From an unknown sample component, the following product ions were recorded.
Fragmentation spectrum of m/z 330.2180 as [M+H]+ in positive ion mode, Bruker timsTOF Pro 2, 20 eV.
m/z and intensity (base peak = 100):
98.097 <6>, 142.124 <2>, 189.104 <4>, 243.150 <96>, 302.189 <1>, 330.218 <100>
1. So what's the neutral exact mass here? 329.2103
2. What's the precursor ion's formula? C19H28N3O2+
3. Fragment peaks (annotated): 243.150 C15H19N2O+; 189.104 C11H13N2O+; 98.097 C6H12N+
4. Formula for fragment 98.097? C6H12N+
5. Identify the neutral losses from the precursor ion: C4H9NO (morpholine) to 243.150
6. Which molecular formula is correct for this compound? C19H27N3O2
7. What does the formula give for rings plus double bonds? 8
8. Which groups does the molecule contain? tertiary amine, nitrile, benzene ring, morpholine, pyrrolidine
9. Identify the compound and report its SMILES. CC1C(N2CCOCC2)CCN1CCCOc1ccc(C#N)cc1
